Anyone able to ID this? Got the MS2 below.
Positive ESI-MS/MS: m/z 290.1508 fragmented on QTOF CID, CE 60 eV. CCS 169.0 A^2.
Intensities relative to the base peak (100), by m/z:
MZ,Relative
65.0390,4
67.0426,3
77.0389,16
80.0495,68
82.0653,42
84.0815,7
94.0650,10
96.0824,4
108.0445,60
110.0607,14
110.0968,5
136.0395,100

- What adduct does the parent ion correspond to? [M+H-NH3]+
- Identify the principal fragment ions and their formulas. 136.0395 C7H6NO2+, 108.0445 C6H6NO+, 82.0653 C5H8N+, 80.0495 C5H6N+, 77.0389 C6H5+
- Determine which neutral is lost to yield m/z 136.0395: C8H14N2O
- Is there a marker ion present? 77.0389 = phenyl
- Give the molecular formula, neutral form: C15H22N4O3
- Annotated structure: CC(NC(=O)NCC1CCCO1)c1ccc(NC(N)=O)cc1
